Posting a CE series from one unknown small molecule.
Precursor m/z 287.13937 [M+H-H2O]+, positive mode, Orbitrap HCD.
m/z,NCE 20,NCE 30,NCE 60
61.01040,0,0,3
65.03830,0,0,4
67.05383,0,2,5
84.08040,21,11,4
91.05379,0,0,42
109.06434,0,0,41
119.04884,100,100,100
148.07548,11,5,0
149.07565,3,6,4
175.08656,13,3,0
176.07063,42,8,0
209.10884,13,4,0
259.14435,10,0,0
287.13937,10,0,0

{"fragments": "259.14435 C15H19N2O2+, 176.07063 C10H10NO2+, 175.08656 C10H11N2O+, 148.07548 C9H10NO+, 119.04884 C8H7O+, 109.06434 C7H9O+, 91.05379 C7H7+, 84.08040 C5H10N+", "formula": "C16H20N2O4", "smiles": "Cc1cccc(C(=O)NCC(=O)NCC2(C(=O)O)CCC2)c1"}
